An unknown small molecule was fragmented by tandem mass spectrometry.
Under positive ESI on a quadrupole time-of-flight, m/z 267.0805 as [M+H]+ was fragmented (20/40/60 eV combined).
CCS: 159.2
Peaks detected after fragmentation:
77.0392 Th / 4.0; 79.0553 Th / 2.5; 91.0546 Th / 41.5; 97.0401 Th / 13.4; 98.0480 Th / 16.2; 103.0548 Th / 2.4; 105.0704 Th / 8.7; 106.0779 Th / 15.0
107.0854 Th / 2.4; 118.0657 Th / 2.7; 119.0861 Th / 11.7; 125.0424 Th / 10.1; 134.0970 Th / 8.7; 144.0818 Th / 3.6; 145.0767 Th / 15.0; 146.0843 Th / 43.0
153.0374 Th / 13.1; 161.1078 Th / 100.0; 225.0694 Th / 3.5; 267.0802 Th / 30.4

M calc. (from [M+H]+): 267.0805 - 1.0073 = 266.0732 Da
Filtering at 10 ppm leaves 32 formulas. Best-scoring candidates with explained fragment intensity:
C12H12ClFN4 -0.9 ppm, 80%
C12H14N2O3S +2.7 ppm, 98%
C8H13F2N4O2P -4.5 ppm, 60%
C10H11FN6S -6.7 ppm, 84%
The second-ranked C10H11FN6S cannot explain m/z 225.0694, whereas C12H14N2O3S assigns it as C10H13N2O2S+.
C12H14N2O3S is favoured by the fragmentation data (+2.7 ppm; RDBE 7).
How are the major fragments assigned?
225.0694 C10H13N2O2S+, loss of C2H2O
153.0374 C8H9OS+, loss of C4H6N2O2
125.0424 C7H9S+, loss of C5H6N2O3
106.0779 C8H10+, loss of C4H5N2O3S
105.0704 C8H9+, loss of C4H6N2O3S
98.0480 C4H6N2O+, loss of C8H9O2S
97.0401 C4H5N2O+, loss of C8H10O2S
91.0546 C7H7+, loss of C5H8N2O3S
77.0392 C6H5+, loss of C6H10N2O3S; phenyl
The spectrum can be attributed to 3-[(2,4-dimethylbenzenesulfonyl)methyl]-5-methyl-1,2,4-oxadiazole, C12H14N2O3S, Cc1ccc(S(=O)(=O)Cc2noc(C)n2)c(C)c1.
Positional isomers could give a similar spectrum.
